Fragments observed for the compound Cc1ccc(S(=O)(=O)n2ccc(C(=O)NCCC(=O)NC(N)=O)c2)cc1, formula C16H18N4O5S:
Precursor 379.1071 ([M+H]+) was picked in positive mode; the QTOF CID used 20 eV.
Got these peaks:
ms2 = [(155.016, 3), (248.038, 100), (250.036, 7), (319.074, 21), (362.080, 17)]
